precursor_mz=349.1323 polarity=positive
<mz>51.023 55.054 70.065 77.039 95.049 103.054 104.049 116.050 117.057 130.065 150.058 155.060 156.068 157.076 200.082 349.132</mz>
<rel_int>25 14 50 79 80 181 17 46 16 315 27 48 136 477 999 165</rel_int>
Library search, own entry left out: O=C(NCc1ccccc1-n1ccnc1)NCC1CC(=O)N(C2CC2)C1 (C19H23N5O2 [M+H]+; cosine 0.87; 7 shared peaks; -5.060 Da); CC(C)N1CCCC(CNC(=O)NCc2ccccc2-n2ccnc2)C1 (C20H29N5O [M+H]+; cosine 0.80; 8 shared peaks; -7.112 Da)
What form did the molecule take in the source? [M+H]+
What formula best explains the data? C16H20N4O3S
Assigned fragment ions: 200.082 C11H10N3O+; 157.076 C10H9N2+; 95.049 C6H7O+
Do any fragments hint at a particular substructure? 77.039 = phenyl
In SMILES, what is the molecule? CN(C(=O)NCc1ccccc1-n1ccnc1)C1CCS(=O)(=O)C1
Instrument: Orbitrap ID-X, MSn scans merged into one pseudo-MS2
Energy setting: stepped or merged NCE 20/40/45/60
